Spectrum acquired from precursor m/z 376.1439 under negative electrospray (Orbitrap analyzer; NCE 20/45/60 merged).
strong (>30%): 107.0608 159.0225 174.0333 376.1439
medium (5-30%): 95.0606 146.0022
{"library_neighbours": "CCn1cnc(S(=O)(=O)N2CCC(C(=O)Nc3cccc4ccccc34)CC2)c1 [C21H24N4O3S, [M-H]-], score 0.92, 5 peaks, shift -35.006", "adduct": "[M-H]-", "candidate_formulas": "C18H24N3O4P (+1.9 ppm), C13H28FNO8S (-2.1 ppm), C17H23N5O3S (-2.6 ppm), C16H31Cl2F2NS (-2.8 ppm); 45 CHNOPSFCl formulas within 5 ppm", "formula": "C17H23N5O3S", "name": "1-[(1-ethyl-1H-imidazol-4-yl)sulfonyl]-N-(3-methylpyridin-2-yl)piperidine-4-carboxamide", "smiles": "CCn1cnc(S(=O)(=O)N2CCC(C(=O)Nc3ncccc3C)CC2)c1"}
